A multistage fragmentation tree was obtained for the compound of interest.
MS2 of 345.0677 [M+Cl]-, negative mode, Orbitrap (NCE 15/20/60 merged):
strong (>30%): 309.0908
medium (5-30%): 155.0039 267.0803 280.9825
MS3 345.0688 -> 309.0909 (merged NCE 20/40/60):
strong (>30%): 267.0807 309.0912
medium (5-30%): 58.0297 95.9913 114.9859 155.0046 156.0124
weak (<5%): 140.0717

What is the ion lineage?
C14H18ClN2O4S- -(ClH)-> C14H17N2O4S-
formula	C14H18N2O4S
smiles	COC(=O)c1csc(NC(=O)C2(C)CCN(C(C)=O)C2)c1
